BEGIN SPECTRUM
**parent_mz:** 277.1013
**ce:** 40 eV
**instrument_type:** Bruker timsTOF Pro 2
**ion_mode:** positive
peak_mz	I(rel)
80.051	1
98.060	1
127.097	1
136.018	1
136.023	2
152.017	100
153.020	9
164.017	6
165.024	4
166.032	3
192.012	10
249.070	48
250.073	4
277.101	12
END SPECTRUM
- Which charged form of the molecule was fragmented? [M+H]+
- Which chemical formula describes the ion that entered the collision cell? C14H17N2O2S+
- Assigned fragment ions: 249.070 C12H13N2O2S+, 192.012 C9H6NO2S+, 152.017 C7H6NOS+
- Anyone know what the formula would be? C14H16N2O2S
- What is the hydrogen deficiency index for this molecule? 8
- Anyone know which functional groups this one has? amide; pyridine; thiophene
- Record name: N-(cyclobutylmethyl)-2-{7-oxo-4H,7H-thieno[3,2-b]pyridin-4-yl}acetamide
- Output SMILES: O=C(Cn1ccc(=O)c2sccc21)NCC1CCC1
